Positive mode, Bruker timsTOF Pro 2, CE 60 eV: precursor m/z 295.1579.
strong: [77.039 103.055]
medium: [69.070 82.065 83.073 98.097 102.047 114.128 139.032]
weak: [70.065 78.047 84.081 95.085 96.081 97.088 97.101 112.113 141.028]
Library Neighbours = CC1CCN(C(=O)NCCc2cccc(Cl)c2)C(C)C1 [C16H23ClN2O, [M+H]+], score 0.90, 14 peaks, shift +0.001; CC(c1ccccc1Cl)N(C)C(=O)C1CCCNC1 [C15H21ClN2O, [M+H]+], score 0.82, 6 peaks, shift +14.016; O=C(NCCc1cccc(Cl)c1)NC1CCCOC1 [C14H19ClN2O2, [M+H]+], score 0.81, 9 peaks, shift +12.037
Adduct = [M+H]+
Neutral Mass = 294.1499
Formula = C16H23ClN2O
Smiles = CC1CCN(C(=O)NCCc2cccc(Cl)c2)CC1C
Name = N-[2-(3-chlorophenyl)ethyl]-3,4-dimethylpiperidine-1-carboxamide
